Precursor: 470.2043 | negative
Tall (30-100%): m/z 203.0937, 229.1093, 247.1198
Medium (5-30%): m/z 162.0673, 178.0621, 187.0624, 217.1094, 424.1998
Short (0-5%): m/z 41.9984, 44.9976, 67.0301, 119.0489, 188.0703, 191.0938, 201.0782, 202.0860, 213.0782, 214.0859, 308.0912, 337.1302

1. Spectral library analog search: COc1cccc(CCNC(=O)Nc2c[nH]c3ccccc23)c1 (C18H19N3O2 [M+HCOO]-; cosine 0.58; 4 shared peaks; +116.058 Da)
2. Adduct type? [M+HCOO]-
3. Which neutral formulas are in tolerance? C22H27N5O4 (-0.5 ppm), C12H31ClF3N9S (-0.7 ppm), C14H31N7O6S (+1.0 ppm); 46 CHNOPSFCl formulas within 5 ppm
4. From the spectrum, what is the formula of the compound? C22H27N5O4
5. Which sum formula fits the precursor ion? C23H28N5O6-
6. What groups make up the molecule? amide; benzene ring; morpholine; pyrimidine
7. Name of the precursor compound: 2-[5,6-DIMETHYL-2-(MORPHOLIN-4-YL)-4-OXO-3H,4H,5H-PYRROLO[3,2-D]PYRIMIDIN-3-YL]-N-(4-ETHOXYPHENYL)ACETAMIDE
8. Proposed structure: CCOc1ccc(NC(=O)Cn2c(N3CCOCC3)nc3cc(C)n(C)c3c2=O)cc1
9. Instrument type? Orbitrap ID-X, MSn scans merged into one pseudo-MS2
10. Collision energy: NCE 15/20/40/60 merged
